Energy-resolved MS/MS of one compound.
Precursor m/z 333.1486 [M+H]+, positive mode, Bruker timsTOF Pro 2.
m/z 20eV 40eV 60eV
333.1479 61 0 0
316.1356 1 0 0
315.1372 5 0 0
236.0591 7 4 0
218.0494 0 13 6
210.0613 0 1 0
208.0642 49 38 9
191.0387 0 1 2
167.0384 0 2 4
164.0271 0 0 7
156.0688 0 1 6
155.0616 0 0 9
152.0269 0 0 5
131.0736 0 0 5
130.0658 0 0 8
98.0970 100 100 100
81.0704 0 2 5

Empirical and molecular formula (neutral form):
C17H21ClN4O
Identify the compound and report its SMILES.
Cc1cc(NC(=O)C2CCCCCN2)nn1-c1cccc(Cl)c1
